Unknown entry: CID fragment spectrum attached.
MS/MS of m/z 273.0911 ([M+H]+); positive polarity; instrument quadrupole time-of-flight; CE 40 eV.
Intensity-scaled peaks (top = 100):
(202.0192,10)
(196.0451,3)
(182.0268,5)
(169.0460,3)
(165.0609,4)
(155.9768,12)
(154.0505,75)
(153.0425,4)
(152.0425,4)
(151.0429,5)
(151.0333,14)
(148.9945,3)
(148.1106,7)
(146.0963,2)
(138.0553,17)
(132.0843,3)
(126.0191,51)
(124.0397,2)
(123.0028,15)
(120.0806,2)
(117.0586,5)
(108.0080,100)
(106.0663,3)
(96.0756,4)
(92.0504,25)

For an [M+H]+ ion, the uncharged species has mass 273.0911 - 1.0073 = 272.0838 Da.
The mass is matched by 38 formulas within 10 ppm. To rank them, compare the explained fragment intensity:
C10H14FN4O2P -0.1 ppm, 98%
C11H16N2O4S +2.7 ppm, 98%
C9H10F2N6O2 +1.8 ppm, 90%
Rather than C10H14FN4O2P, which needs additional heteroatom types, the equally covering C11H16N2O4S is selected (+2.7 ppm, RDBE 5).
Fragment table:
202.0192 C7H8NO4S+, loss of C4H9N
155.9768 C5H2NO3S+, loss of C6H15NO
151.0333 C7H7N2S+, loss of C4H10O4
138.0553 C7H8NO2+, loss of C4H9NO2S
123.0028 C5H3N2S+, loss of C6H14O4
108.0080 C5H2NO2+, loss of C6H15NO2S
92.0504 C6H6N+, loss of C5H11NO4S
Assigned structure CCn1cc(S(=O)(=O)NCC2CC2)cc1C(=O)O; molecular formula C11H16N2O4S.
Other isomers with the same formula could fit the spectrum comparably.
